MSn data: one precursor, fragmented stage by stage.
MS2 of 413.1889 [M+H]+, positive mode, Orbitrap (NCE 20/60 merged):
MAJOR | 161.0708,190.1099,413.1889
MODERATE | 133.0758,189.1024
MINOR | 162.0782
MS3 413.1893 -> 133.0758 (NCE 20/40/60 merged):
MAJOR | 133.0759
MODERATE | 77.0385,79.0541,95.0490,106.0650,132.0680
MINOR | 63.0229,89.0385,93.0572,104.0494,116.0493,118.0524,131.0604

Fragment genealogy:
C23H29N2O3S+ -(C15H20O3S)-> C8H9N2+
Q: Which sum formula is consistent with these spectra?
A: C23H28N2O3S
Q: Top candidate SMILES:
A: CCN1C(=O)CCc2cc(NS(=O)(=O)c3ccc(C4CCCCC4)cc3)ccc21
Q: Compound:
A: 4-CYCLOHEXYL-N-(1-ETHYL-2-OXO-1,2,3,4-TETRAHYDROQUINOLIN-6-YL)BENZENE-1-SULFONAMIDE
